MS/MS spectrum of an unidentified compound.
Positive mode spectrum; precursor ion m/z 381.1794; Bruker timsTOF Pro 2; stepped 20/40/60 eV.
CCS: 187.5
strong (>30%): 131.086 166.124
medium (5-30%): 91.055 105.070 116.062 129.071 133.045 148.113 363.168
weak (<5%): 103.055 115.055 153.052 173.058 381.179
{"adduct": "[M+H]+", "precursor_ion": "C20H24F3N2O2+", "fragments": "363.168 C20H22F3N2O+; 173.058 C9H8F3+; 133.045 C9H6F+; 116.062 C9H8+; 91.055 C7H7+", "neutral_losses": "H2O (water) to 363.168", "diagnostic_ions": "91.055 = benzyl/tropylium", "formula": "C20H23F3N2O2", "smiles": "CC(NC(=O)NCC(O)CCc1ccccc1)c1ccc(C(F)(F)F)cc1"}
